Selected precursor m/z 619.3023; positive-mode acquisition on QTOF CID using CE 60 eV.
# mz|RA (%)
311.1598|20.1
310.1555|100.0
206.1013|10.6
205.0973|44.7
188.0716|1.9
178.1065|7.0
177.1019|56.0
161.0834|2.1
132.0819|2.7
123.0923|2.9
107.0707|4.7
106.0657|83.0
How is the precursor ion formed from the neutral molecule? [2M+H]+
Anyone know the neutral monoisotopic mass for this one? 309.1477
Top-ranked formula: C18H19N3O2
Write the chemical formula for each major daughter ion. 310.1555 C18H20N3O2+; 205.0973 C11H13N2O2+; 177.1019 C10H13N2O+; 106.0657 C7H8N+
Substructure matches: amide; lactam; benzene ring; pyridine
SMILES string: Cc1ccc(CNC(=O)C2CC(=O)N(c3ccccc3)C2)cn1
